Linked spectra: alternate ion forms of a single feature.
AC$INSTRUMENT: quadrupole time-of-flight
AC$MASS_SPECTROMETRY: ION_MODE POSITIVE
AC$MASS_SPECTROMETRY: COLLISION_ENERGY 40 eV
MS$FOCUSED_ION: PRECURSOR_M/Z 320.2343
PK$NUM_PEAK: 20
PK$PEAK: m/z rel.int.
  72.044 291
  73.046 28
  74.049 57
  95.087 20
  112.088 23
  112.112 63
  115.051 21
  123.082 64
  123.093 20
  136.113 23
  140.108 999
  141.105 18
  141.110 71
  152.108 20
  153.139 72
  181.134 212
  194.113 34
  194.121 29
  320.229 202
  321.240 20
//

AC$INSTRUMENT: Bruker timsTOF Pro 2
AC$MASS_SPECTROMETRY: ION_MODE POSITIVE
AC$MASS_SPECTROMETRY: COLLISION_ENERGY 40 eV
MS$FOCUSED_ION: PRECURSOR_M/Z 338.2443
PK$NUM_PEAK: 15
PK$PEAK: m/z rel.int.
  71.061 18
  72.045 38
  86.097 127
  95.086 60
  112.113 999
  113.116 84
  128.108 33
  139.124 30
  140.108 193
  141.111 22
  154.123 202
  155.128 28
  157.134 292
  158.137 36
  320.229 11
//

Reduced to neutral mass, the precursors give 337.2376 from 320.2343 as [M+H-H2O]+; 337.2370 from 338.2443 as [M+H]+.
- Formula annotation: C18H31N3O3
- Assign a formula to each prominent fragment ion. from the [M+H-H2O]+ precursor, 181.134 C10H17N2O+; 153.139 C9H17N2+; 140.108 C8H14NO+; 123.082 C8H11O+; 72.044 C3H6NO+
- What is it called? N-cyclopentyl-3-[(1-acetamido-4-methylcyclohexyl)formamido]propanamide
- Deduced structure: CC(=O)NC1(C(=O)NCCC(=O)NC2CCCC2)CCC(C)CC1
